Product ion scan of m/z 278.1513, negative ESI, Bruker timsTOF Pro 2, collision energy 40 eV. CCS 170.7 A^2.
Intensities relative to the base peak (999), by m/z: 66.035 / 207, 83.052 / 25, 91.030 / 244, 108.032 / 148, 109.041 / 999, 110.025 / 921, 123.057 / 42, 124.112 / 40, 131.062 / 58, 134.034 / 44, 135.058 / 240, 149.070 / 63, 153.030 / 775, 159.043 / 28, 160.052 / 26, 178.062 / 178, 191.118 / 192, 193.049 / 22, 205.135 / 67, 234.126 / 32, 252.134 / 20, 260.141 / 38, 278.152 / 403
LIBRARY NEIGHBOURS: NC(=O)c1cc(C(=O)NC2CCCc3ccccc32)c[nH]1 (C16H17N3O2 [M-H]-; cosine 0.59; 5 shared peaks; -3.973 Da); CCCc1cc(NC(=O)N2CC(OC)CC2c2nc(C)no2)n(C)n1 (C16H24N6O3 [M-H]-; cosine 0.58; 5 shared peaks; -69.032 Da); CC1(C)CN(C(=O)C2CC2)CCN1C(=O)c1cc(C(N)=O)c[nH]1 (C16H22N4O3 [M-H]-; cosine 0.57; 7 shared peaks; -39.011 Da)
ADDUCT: [M-H]-
NEUTRAL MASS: 279.1583
FORMULA: C14H21N3O3
RDBE: 6
SMILES: O1CCN(C(=O)c2ccc(C(N)=O)[nH]2)CC1C(C)(C)C
